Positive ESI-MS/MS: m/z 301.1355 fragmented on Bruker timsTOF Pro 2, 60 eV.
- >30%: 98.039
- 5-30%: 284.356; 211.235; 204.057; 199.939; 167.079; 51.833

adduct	[M+H]+
formula	C17H17FN2O2
rdbe	10
smiles	O=C(Cn1cc(F)ccc1=O)NC(c1ccccc1)C1CC1
